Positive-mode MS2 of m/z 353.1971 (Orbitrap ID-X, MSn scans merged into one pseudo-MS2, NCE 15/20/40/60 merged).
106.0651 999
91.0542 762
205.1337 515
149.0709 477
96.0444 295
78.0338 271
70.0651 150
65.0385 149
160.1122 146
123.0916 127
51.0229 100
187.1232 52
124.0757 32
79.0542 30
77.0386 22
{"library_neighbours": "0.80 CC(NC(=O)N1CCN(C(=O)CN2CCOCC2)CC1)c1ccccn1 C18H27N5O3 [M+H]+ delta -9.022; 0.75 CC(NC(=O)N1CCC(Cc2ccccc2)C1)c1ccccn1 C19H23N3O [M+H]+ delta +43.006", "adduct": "[M+H]+", "neutral_mass": "352.1899", "formula": "C20H24N4O2", "fragments": "205.1337 C12H17N2O+, 106.0651 C7H8N+, 91.0542 C7H7+", "smiles": "CC(NC(=O)NC1CCCN(Cc2ccccc2)C1=O)c1ccccn1"}
